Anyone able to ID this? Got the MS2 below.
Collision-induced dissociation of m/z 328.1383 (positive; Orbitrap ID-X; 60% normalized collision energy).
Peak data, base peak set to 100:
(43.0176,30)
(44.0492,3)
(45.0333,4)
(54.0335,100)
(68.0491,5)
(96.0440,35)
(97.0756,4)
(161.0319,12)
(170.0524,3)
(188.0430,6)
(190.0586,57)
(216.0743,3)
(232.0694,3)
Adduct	[M+H]+
Neutral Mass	327.1307
Fragments	190.0586 C7H7F3N3+, 188.0430 C7H5F3N3+, 170.0524 C7H6F2N3+, 161.0319 C6H4F3N2+, 97.0756 C5H9N2+, 96.0440 C5H6NO+, 68.0491 C4H6N+, 54.0335 C3H4N+
Formula	C14H16F3N5O
Groups	tertiary amine, aniline nitrogen, piperazine, pyrimidine, trifluoromethyl
Smiles	n1cc(CN2CCN(c3nccc(C(F)(F)F)n3)CC2)c(C)o1
